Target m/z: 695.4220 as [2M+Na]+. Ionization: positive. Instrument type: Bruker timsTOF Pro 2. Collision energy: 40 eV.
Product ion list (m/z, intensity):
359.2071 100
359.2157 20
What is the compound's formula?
C17H28N4O3
Precursor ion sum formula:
C34H56N8NaO6+
What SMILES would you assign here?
COCC1CC(OC)CN1CC(=O)Nc1ccnn1C1CCCC1
